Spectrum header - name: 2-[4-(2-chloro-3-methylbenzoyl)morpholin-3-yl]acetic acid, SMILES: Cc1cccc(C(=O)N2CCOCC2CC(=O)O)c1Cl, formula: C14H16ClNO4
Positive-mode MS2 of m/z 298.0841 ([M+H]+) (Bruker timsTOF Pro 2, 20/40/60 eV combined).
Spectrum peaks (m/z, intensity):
mass/charge  height %     ion
======================================
89.039       8            C7H5+
99.000       5
125.016      39           C7H6Cl+
153.011      100          C8H6ClO+
238.063      13           C12H13ClNO2+
280.074      5            C14H15ClNO3+
298.085      2            C14H17ClNO4+
